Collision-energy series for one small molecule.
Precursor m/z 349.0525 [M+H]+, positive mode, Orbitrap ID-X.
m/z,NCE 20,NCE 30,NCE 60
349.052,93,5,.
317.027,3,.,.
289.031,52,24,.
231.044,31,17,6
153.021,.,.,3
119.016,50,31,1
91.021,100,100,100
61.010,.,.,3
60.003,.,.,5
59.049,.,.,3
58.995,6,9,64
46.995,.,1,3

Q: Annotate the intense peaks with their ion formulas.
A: 289.031 C13H10ClN4S+, 231.044 C11H8ClN4+, 119.016 C4H7O2S+, 91.021 C3H7OS+, 58.995 C2H3S+
Q: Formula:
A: C15H13ClN4O2S
Q: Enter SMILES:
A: COC(=O)C(C)Sc1ccc2nnc(-c3ccc(Cl)cc3)n2n1
